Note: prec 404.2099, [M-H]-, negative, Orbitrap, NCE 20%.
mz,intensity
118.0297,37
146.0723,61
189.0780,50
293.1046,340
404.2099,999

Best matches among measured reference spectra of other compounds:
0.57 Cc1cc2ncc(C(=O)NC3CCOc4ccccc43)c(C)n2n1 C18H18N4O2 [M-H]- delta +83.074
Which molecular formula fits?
C23H27N5O2
What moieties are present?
amide; tertiary amine; benzene ring; pyridine; piperidine; pyrazole
Structural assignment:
Cc1cc(C(=O)NC2CC3(CCN(C)CC3)Oc3ccccc32)c2c(C)[nH]nc2n1
